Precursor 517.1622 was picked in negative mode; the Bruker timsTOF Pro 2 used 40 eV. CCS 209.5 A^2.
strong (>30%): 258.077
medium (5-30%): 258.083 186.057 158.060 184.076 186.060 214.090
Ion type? [2M-H]-. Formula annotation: C14H13NO4. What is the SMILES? O=C(O)CCc1ccc(NC(=O)c2ccoc2)cc1.
